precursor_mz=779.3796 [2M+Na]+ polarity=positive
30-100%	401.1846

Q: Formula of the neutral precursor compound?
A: C23H26N2O3
Q: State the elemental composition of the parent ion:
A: C46H52N4NaO6+
Q: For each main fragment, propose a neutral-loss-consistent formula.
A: 401.1846 C23H26N2NaO3+
Q: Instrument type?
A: Bruker timsTOF Pro 2
Q: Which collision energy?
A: 60 eV
Q: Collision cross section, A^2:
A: 272.8
